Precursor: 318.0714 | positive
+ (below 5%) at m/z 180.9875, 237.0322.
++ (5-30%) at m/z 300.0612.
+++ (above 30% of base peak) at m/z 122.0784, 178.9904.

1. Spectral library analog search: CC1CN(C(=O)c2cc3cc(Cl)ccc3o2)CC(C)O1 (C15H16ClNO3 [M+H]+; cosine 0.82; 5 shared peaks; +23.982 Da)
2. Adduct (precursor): [M+H]+
3. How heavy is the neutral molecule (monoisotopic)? 317.0630
4. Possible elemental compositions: C9H18Cl2FN5S (-0.9 ppm), C14H14ClF2NO3 (+3.5 ppm), C8H16ClN3O8 (+4.8 ppm), C8H13F2N3O8 (-9.3 ppm); 66 CHNOPSFCl formulas within 10 ppm
5. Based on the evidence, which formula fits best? C14H14ClF2NO3
6. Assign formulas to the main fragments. 300.0612 C14H13ClF2NO2+; 122.0784 C5H10F2N+
7. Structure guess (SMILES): C(=O)(c1ccc(Cl)c2occc12)N(CC(C)O)CC(F)F
8. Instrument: Bruker timsTOF Pro 2
9. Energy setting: 20 eV
